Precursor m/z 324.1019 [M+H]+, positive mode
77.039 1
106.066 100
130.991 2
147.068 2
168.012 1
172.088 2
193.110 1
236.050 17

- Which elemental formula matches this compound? C14H17N3O4S
- Which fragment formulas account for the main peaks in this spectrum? 236.050 C10H10N3O2S+, 106.066 C7H8N+
- What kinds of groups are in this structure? carboxylic acid, aniline nitrogen, sulfonamide, benzene ring, imidazole
- Can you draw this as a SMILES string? CCC(Cc1ccc(NS(=O)(=O)c2c[nH]cn2)cc1)C(=O)O
- Which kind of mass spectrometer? Bruker timsTOF Pro 2
- Which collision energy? 40 eV
- Collision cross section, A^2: 170.4
